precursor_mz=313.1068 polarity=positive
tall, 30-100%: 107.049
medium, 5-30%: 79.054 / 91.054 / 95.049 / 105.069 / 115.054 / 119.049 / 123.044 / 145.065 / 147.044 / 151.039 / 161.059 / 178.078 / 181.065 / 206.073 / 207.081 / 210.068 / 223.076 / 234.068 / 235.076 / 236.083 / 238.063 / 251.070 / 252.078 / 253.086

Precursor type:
[M+H]+
Which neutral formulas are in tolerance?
C12H9FN10 (-0.1 ppm), C18H16O5 (-0.8 ppm), C9H18FN4O5P (-1.2 ppm), C11H13FN6O4 (+4.1 ppm); 30 CHNOPSFCl formulas within 5 ppm
MolecularFormula:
C18H16O5
To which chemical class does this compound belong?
Benzenoids > Phenols > Methoxyphenols
What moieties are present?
lactone, phenol, methoxy, benzene ring
SMILES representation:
c1cc(OC)cc(O)c1C1=CC(=O)OC1Cc1ccc(O)cc1
Record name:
Puerol B
Instrument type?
Orbitrap ID-X
Which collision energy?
NCE 60%
